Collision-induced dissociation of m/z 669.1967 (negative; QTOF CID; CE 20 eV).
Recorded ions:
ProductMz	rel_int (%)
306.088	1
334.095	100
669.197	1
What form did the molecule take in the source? [2M-H]-
Which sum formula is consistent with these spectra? C17H13N5O3
Q: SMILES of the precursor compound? COc1ccc2occ(C(=O)Nc3cccc(-c4nnn[nH]4)c3)c2c1
